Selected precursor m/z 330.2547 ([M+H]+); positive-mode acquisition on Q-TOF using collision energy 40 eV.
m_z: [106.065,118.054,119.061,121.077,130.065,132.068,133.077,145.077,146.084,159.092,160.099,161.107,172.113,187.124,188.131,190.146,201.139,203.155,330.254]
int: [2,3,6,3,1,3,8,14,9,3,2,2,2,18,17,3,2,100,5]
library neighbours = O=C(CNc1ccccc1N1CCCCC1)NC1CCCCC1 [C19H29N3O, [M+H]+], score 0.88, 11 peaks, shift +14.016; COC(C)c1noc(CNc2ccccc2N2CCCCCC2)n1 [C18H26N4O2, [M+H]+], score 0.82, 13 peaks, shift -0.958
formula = C20H31N3O
fragments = 203.155 C13H19N2+; 188.131 C12H16N2+; 187.124 C12H15N2+; 146.084 C9H10N2+; 145.077 C9H9N2+
rdbe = 7
groups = amide, aniline nitrogen, benzene ring
name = 2-{[2-(azepan-1-yl)phenyl]amino}-N-cyclohexylacetamide
smiles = O=C(CNc1ccccc1N1CCCCCC1)NC1CCCCC1
